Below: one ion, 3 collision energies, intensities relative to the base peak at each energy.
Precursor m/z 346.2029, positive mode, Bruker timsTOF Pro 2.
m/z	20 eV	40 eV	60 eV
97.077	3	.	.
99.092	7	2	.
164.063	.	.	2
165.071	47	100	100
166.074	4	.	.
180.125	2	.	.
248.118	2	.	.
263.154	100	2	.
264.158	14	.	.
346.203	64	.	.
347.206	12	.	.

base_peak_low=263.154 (C18H19N2+); base_peak_high=165.071 (C13H9+)
Fragmented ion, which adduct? [M+H]+
Molecular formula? C21H23N5
Structure, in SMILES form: Cn1cnnc1CN1CCN(C2c3ccccc3-c3ccccc32)CC1
